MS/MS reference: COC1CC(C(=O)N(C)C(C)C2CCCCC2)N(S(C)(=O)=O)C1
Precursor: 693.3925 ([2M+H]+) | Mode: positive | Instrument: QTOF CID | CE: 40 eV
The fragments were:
strong (>30%): 237.0899 [C8H17N2O4S+] 347.1992 [C16H31N2O4S+]
medium (5-30%): 100.0752 [C5H10NO+]
